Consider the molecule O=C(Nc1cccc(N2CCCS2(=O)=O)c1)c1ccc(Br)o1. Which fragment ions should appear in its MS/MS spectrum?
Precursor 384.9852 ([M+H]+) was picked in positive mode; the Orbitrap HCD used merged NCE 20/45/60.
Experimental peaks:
peakList <- data.frame(moz = c(384.9851, 172.9233, 292.9924, 147.0552, 239.0485, 185.0710, 130.0650, 104.0492, 122.0599, 306.0668, 186.0789, 146.9437),
  relInt = c(100, 58, 53, 36, 23, 10, 10, 9, 7, 6, 6, 6),
  label = c("C14H14BrN2O4S+", "C5H2BrO2+", "C12H10BrN2O2+", "C8H7N2O+", "C10H11N2O3S+", "C11H9N2O+", "C9H8N+", "C7H6N+", "C7H8NO+", "C14H14N2O4S+", "C11H10N2O+", "C4H4BrO+"))
